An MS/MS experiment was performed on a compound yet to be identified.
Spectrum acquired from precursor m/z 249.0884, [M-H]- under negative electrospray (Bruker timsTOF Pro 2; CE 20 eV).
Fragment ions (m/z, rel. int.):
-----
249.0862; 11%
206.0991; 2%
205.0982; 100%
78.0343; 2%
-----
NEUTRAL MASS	250.0954
PRECURSOR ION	C12H13N2O4-
FRAGMENTS	205.0982 C11H13N2O2-
NEUTRAL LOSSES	CO2 (carbon dioxide) to 205.0982
FORMULA	C12H14N2O4
RDBE	7
GROUPS	carboxylic acid, amide, pyridine
SMILES	O=C(NC1CCOCC1)c1ccnc(C(=O)O)c1
